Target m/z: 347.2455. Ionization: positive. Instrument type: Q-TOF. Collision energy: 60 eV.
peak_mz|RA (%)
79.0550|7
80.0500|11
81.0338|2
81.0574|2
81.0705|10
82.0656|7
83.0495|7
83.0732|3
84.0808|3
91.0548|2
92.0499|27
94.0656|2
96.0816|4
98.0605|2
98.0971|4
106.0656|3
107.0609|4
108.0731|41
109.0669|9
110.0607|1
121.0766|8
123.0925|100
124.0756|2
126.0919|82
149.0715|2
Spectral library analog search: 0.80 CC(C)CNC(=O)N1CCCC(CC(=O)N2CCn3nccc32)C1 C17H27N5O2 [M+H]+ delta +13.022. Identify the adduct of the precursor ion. [M+H]+. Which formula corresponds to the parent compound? C19H30N4O2. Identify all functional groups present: amide; urea; pyridine; piperidine. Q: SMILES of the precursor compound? Cc1ccc(N(C)C(=O)CC2CCCN(C(=O)NCC(C)C)C2)nc1.
